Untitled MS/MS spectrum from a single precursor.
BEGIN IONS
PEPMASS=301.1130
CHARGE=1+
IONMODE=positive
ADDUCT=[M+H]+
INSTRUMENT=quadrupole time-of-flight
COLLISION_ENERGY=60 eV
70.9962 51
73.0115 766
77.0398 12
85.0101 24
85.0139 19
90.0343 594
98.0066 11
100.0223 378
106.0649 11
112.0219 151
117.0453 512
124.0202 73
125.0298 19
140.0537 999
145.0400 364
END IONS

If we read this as [M+H]+, the neutral should be 301.1130 - 1.0073 = 300.1057 Da.
formula_candidates=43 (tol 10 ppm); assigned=C15H16N4OS; error=+4.1 ppm; rdbe=10
Observed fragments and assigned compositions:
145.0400 C8H5N2O+, loss of C7H12N2S
140.0537 C7H10NS+, loss of C8H7N3O
117.0453 C7H5N2+, loss of C8H12N2OS
100.0223 C4H6NS+, loss of C11H11N3O
Answer: C15H16N4OS, Cc1cnc(C(C)(C)NC(=O)c2cccc3cn[nH]c23)s1
